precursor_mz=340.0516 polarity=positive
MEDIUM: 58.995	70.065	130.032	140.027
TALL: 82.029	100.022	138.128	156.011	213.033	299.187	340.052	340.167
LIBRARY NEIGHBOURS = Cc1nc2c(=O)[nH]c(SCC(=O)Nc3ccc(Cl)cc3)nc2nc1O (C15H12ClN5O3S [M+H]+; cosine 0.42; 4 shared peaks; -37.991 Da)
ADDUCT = [M+H]+
CANDIDATE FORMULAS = C14H14ClN3O3S (-0.3 ppm), C12H10FN5O4S (+1.7 ppm), C9H15Cl2N7OS (+2.2 ppm), C16H15Cl2NO3 (+4.2 ppm); 56 CHNOPSFCl formulas within 5 ppm
FORMULA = C14H14ClN3O3S
FRAGMENTS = 213.033 C8H9N2O3S+, 156.011 C6H6NO2S+, 140.027 C7H7ClN+
RDBE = 9
SMILES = Cn1c(SCC(=O)Nc2ccc(Cl)cc2)cc(=O)n(C)c1=O
INSTRUMENT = Orbitrap ID-X, MSn scans merged into one pseudo-MS2
COLLISION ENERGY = merged NCE 20/30/40/60
